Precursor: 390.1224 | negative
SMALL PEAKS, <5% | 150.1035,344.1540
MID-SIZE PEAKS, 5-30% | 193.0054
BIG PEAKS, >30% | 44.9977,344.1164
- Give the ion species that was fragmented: [M+HCOO]-
- Empirical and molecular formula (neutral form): C18H20ClN3O2
- Parent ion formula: C19H21ClN3O4-
- Which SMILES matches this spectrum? O=C(Cc1cc(Cl)cc2c1OCC2)N1CCCC(c2ccn[nH]2)C1
- Which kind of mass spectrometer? Orbitrap ID-X
- Energy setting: NCE 15
